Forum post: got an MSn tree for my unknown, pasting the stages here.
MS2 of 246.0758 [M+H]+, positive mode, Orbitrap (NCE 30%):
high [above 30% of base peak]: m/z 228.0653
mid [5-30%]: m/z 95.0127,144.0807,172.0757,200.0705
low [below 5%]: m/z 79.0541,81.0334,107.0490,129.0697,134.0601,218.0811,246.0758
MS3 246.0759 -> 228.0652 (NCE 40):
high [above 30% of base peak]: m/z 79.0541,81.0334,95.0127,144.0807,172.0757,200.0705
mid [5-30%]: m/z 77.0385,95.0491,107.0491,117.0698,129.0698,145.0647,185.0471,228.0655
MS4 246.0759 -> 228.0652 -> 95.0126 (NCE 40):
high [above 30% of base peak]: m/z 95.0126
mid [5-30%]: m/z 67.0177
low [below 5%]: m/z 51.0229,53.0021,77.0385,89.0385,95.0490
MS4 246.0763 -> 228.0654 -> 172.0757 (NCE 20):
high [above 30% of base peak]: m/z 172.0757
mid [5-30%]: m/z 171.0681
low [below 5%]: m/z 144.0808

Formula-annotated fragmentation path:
C13H12NO4+ -(H2O)-> C13H10NO3+ -(C8H7NO)-> C5H3O2+
C13H12NO4+ -(H2O)-> C13H10NO3+ -(C2O2)-> C11H10NO+
Question: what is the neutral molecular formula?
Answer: C13H11NO4
Question: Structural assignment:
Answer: Cc1ccc(C(=O)O)cc1NC(=O)c1ccco1
